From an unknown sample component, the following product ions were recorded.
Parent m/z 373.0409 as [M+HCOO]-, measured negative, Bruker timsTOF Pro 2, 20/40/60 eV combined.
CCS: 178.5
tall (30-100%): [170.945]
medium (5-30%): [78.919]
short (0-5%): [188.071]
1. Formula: C13H17BrN2O3
2. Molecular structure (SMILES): CC(=O)NCC(=O)NCC(C)Oc1ccccc1Br
